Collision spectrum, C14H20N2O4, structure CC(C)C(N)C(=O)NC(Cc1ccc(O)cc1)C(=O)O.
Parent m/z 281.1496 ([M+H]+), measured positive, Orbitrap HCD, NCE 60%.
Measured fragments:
(55.054 41); (57.057 3); (72.081 100); (91.054 4); (119.049 5); (123.044 5)
(136.076 8)
